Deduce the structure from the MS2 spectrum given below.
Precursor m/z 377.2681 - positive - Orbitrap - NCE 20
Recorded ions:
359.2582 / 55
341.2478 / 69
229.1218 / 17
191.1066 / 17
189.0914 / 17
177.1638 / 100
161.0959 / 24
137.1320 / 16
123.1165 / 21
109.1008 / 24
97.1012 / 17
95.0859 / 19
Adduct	[M+H-2H2O]+
Neutral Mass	412.2825
Precursor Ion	C23H37O4+
Neutral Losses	H2O (water) to 359.2582, H4O2 (two waters) to 341.2478
Formula	C23H40O6
Smiles	CC(=CC(C)CC(CO)CC(C)CC(C)C(C)O)C=C(CC(C)C(=O)O)C(=O)O
